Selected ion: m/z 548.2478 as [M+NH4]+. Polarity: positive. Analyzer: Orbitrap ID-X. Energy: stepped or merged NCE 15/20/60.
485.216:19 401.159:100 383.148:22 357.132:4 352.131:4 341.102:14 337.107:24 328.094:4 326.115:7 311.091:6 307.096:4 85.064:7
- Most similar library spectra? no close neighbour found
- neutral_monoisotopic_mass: 530.2152
- Candidate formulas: C23H34ClF2N6O2P (+0.4 ppm), C22H39ClO12 (+1.8 ppm), C28H34O10 (-2.3 ppm), C21H33F2N8O2PS (-2.5 ppm), C19H36ClF5N4O3S (+4.3 ppm); 208 CHNOPSFCl formulas within 5 ppm
- Anyone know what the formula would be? C28H34O10
- Fragment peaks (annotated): 485.216 C27H33O8+, 401.159 C22H25O7+, 383.148 C22H23O6+
- What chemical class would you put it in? Tannins
- Natural-product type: Shikimates and Phenylpropanoids > Lignans
- SMILES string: COc1cc2c(c(OC)c1OC)-c1c3cc4c(c1OCC(C)C(C)(O)C(=O)OC2C(C)(O)C(C)C3)OCO4
- Chemical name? Gomisin D
- Family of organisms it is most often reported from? Schisandraceae
